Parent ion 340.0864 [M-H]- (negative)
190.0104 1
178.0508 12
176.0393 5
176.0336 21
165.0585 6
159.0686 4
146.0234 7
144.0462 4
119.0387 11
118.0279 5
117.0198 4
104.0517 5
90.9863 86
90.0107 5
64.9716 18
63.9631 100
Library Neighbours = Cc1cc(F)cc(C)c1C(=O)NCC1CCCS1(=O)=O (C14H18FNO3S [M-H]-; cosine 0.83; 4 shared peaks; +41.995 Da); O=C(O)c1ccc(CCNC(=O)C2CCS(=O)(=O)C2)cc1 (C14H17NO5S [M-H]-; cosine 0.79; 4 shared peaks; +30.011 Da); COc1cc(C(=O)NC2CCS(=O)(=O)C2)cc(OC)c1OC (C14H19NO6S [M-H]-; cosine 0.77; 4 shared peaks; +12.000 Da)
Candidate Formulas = C15H19NO6S (+1.1 ppm), C17H21Cl2NO2 (-3.7 ppm), C12H21Cl2N3O4 (+8.1 ppm); 77 CHNOPSFCl formulas within 10 ppm
Formula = C15H19NO6S
Precursor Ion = C15H18NO6S-
Fragments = 178.0508 C9H8NO3-, 176.0393 C6H10NO3S-, 176.0336 C9H6NO3-, 159.0686 C10H9NO-, 104.0517 C7H6N-, 90.9863 C2H3O2S-, 64.9716 HO2S-, 63.9631 O2S-
Smiles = COC(=O)c1cc(CNC(=O)C2CCS(=O)(=O)C2)ccc1OC
Instrument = Bruker timsTOF Pro 2
Collision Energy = 60 eV
Ccs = 185.5
